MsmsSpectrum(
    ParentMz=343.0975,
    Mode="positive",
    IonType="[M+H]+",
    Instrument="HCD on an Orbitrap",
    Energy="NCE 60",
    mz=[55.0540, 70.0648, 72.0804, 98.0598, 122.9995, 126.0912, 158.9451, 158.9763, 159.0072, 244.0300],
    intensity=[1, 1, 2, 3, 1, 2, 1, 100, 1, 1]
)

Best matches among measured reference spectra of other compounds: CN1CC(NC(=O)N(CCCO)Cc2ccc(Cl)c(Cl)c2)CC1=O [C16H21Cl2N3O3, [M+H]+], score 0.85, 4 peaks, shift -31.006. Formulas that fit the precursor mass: C16H20Cl2N2O2 (+0.1 ppm), C15H20ClN2O3P (+0.6 ppm), C12H12F6N4O (-3.8 ppm); 52 CHNOPSFCl formulas within 5 ppm. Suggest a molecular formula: C16H20Cl2N2O2. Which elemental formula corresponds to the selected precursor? C16H21Cl2N2O2+. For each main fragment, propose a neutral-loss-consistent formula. 158.9763 C7H5Cl2+. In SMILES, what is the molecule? C1(C(=O)N2CCCC2)CN(Cc2ccc(Cl)cc2Cl)CCO1.
